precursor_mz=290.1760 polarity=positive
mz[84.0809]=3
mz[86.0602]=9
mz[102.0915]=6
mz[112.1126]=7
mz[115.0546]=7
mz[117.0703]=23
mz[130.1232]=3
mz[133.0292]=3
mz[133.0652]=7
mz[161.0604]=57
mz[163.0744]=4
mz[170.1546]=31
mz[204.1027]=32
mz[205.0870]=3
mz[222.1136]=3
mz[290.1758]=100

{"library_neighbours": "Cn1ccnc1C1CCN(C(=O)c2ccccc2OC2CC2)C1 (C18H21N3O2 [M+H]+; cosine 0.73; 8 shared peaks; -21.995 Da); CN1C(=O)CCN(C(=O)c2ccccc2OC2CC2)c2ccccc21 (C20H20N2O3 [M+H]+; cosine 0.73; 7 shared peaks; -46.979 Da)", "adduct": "[M+H]+", "formula": "C17H23NO3", "smiles": "CC1N(C(=O)c2ccccc2OC2CC2)CCOC1(C)C", "instrument": "Bruker timsTOF Pro 2", "collision_energy": "20 eV", "ccs": "165.5"}
